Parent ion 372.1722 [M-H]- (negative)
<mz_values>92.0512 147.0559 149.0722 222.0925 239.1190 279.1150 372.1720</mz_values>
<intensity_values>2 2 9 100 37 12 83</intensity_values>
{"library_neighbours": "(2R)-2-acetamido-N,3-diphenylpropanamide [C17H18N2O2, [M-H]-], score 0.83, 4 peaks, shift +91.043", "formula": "C23H23N3O2", "fragments": "279.1150 C17H15N2O2-; 239.1190 C15H15N2O-; 222.0925 C15H12NO-", "groups": "amide, benzene ring, pyridine", "smiles": "O=C(CCc1ccccn1)NC(Cc1ccccc1)C(=O)Nc1ccccc1", "name": "(2R)-N,3-diphenyl-2-[3-(pyridin-2-yl)propanamido]propanamide", "instrument": "Bruker timsTOF Pro 2", "collision_energy": "20 eV", "ccs": "191.4"}
